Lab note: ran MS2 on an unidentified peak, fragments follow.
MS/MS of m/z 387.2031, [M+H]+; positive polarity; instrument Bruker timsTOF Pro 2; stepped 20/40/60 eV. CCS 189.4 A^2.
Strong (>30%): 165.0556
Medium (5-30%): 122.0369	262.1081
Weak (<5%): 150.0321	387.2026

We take [M+H]+, so the intact neutral weighs 387.2031 - 1.0073 = 386.1958 Da.
We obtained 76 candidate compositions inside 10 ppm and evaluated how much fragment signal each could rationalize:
C17H35FO4S2 -0.7 ppm, 100%
C20H26N4O4 +1.1 ppm, 100%
C20H34O3S2 +2.3 ppm, 100%
Fragments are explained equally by C20H26N4O4 and C20H34O3S2; identified formula C20H26N4O4 (+1.1 ppm, RDBE 10).
Explained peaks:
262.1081 C14H16NO4+, loss of C6H11N3
165.0556 C9H9O3+, loss of C11H18N4O
Each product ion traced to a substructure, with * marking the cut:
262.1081 *C(=O)C1CCCN1C(=O)c1ccc(OC)cc1OC
165.0556 *C(=O)c1ccc(OC)cc1OC
What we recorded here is 1-(2,4-dimethoxybenzoyl)-N-[(1,3-dimethyl-1H-pyrazol-5-yl)methyl]pyrrolidine-2-carboxamide, with formula C20H26N4O4 and SMILES C(NC(=O)C1CCCN1C(=O)c1ccc(OC)cc1OC)c1cc(C)nn1C.
